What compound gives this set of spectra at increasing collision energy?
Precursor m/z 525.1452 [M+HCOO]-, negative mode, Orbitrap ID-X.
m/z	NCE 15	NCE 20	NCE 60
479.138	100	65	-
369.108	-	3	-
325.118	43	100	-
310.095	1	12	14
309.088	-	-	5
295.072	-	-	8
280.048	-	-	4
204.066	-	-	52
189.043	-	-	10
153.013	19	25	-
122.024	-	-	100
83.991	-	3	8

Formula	C24H24N4O5S
Class	Organooxygen compounds / Ethers
Smiles	COc1cc(Oc2ccnc3cc(OC)c(OC)cc23)ccc1NC(=O)NC(C)c1nccs1
